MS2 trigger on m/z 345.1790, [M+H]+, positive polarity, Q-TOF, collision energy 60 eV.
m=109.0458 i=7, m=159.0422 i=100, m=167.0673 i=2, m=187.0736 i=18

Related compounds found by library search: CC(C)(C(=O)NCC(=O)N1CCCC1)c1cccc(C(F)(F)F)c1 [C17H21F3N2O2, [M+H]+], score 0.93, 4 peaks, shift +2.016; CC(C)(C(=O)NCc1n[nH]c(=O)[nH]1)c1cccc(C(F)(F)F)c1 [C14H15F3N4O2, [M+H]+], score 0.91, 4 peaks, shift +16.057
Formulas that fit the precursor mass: C18H27F2O2P (+0.1 ppm), C17H23F3N2O2 (+1.6 ppm), C22H26ClF (+3.0 ppm), C16H28ClF3O2 (-3.7 ppm), C9H25ClN8O4 (+8.7 ppm); 49 CHNOPSFCl formulas within 10 ppm
Chemical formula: C17H23F3N2O2
Label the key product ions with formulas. 187.0736 C10H10F3+
Write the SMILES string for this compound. CC(C)NC(=O)CCNC(=O)C(C)(C)c1cccc(C(F)(F)F)c1
